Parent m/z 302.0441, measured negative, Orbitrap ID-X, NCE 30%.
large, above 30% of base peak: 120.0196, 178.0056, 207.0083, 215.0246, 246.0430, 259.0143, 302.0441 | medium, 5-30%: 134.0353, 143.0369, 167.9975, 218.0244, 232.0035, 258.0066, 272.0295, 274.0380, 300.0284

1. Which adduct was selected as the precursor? [M-H]-
2. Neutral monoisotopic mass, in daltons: 303.0523
3. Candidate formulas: C13H9F4NO3 (-1.6 ppm), C13H10ClN5O2 (-3.1 ppm), C10H10FN3O7 (+3.6 ppm); 32 CHNOPSFCl formulas within 5 ppm
4. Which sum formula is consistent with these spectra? C13H10ClN5O2
5. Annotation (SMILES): Cn1nnc2c(=O)n(CC(=O)c3ccc(Cl)cc3)cnc21
